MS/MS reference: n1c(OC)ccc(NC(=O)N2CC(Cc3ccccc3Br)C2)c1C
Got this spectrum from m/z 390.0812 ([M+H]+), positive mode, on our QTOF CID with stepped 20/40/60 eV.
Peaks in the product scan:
M/Z, Relative [%]
78.034, 2
105.046, 6
121.041, 3
122.048, 8
133.041, 9
150.043, 30
165.067, 100
226.023, 4
390.082, 13
